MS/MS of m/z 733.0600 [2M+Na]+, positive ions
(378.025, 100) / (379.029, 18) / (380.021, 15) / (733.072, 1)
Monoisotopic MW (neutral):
355.0348
Give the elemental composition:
C15H14FNO4S2
Which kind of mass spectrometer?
Bruker timsTOF Pro 2
Energy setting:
20 eV
Collision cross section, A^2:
251.3
